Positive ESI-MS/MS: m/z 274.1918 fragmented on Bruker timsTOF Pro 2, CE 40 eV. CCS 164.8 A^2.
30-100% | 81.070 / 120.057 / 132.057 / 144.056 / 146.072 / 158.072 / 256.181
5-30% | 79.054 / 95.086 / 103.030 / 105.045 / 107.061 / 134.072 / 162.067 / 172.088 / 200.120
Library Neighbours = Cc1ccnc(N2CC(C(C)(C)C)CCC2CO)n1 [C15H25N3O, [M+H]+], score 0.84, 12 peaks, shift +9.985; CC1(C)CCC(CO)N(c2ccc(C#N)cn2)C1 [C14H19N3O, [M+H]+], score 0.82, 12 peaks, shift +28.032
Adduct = [M+H]+
Formula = C16H23N3O
Fragments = 256.181 C16H22N3+, 172.088 C10H10N3+, 158.072 C9H8N3+, 146.072 C8H8N3+, 144.056 C8H6N3+, 132.057 C7H6N3+, 120.057 C6H6N3+, 81.070 C6H9+
Smiles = C(#N)c1cccnc1N1CC(C(C)(C)C)CCC1CO
Name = 2-[5-tert-butyl-2-(hydroxymethyl)piperidin-1-yl]pyridine-3-carbonitrile
